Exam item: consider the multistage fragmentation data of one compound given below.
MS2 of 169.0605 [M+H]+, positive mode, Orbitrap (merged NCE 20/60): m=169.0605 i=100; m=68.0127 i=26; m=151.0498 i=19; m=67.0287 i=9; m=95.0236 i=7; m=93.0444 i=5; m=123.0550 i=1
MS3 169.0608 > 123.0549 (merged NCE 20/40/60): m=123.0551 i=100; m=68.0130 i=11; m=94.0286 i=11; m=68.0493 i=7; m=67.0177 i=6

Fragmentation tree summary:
C7H9N2O3+ -(CH2O2)-> C6H7N2O+
- Best-fit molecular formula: C7H8N2O3
- What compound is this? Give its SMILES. O=C(O)c1cc2n(n1)CCCO2
